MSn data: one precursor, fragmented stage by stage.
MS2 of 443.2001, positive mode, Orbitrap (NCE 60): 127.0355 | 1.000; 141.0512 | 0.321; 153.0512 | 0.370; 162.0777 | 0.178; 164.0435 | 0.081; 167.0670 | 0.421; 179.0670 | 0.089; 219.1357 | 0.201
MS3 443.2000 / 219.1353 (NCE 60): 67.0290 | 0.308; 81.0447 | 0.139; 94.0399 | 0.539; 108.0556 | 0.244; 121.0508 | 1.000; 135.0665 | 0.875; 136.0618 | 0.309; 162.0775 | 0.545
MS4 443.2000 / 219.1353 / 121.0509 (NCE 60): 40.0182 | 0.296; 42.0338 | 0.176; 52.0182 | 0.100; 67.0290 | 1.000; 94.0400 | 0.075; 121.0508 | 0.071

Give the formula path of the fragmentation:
C22H25F2N6O2+, minus C12H10F2O2 gives C10H15N6+, minus C5H10N2 gives C5H5N4+
Precursor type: [M+H]+. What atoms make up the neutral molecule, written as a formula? C22H24F2N6O2. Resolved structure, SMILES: CC1CN(C(=O)C2(c3ccc(F)cc3F)CCOCC2)CCN1c1nccn2cnnc12.
